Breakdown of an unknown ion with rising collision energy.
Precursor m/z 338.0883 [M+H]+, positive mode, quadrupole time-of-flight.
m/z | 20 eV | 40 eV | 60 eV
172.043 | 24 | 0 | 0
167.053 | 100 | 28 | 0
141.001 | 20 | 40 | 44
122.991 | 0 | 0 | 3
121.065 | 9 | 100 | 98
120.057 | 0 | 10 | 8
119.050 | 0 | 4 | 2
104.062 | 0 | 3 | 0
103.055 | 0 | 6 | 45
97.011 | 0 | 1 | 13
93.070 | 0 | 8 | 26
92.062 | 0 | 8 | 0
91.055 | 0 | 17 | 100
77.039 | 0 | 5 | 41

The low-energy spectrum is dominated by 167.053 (C9H11OS+), the high-energy spectrum by 91.055 (C7H7+).
Formula	C16H19NO3S2
Smiles	CC(c1ccc(S(C)=O)cc1)N(C)Cc1csc(C(=O)O)c1
